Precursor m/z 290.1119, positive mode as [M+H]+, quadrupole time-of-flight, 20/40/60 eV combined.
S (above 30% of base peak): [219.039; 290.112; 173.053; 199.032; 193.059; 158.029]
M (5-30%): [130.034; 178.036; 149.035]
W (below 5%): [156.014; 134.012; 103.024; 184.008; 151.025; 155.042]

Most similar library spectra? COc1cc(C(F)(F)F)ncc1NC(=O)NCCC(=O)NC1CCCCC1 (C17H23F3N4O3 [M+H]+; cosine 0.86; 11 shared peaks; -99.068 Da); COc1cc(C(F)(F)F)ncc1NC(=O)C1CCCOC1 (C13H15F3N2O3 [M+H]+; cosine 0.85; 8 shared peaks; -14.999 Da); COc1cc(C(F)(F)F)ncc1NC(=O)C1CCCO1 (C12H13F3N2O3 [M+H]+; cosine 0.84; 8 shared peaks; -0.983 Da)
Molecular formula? C12H14F3N3O2
What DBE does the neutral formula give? 6
Can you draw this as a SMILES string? COc1cc(C(F)(F)F)ncc1NC(=O)NCC1CC1
